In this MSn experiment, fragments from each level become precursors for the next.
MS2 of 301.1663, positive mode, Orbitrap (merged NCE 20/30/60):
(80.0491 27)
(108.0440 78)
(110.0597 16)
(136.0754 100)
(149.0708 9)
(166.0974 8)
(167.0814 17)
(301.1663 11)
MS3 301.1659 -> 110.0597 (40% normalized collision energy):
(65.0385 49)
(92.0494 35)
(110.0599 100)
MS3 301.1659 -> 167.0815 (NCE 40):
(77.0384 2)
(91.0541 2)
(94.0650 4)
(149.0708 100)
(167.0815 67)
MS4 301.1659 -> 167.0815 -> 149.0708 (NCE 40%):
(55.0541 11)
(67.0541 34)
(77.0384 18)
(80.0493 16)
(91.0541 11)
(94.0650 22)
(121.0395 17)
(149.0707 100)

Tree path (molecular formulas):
C16H21N4O2+ -(C10H13N3O)-> C6H8NO+
C16H21N4O2+ -(C8H10N2)-> C8H11N2O2+ -(H2O)-> C8H9N2O+
adduct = [M+H]+
formula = C16H20N4O2
smiles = CCOc1ncccc1CNC(=O)c1n[nH]c2c1CCCC2
name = N-[(2-ETHOXYPYRIDIN-3-YL)METHYL]-4,5,6,7-TETRAHYDRO-1H-INDAZOLE-3-CARBOXAMIDE
